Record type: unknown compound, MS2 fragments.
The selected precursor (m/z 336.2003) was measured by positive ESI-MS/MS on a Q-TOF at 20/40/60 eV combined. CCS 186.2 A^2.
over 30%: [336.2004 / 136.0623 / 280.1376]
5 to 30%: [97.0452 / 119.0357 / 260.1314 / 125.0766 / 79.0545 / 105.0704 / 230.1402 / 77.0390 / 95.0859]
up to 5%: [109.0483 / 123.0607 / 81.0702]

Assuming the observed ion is [M+H]+, M is 336.2003 - 1.0073 = 335.1930 Da.
Only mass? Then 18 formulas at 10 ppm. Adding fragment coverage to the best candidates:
C17H23F2N5 +2.6 ppm, 98%
C19H29NO2S +3.4 ppm, 38%
C11H25N7O5 +3.9 ppm, 33%
C16H25N5O3 -8.1 ppm, 58%
m/z 97.0452 is explained by C17H23F2N5 as C6H6F+; no subformula of C16H25N5O3 matches it.
Fragment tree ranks C17H23F2N5 first (+2.6 ppm, RDBE 8).
Annotated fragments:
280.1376 C13H16F2N5+, loss of butene (C4H8)
260.1314 C13H15FN5+, loss of C4H9F
136.0623 C5H6N5+, loss of C12H18F2
119.0357 C5H3N4+, loss of C12H21F2N
97.0452 C6H6F+, loss of C11H18FN5
The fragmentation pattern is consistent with CC(C)(C)n1ncc2c(NC3CCC4(CC3)CC4(F)F)ncnc21, formula C17H23F2N5.
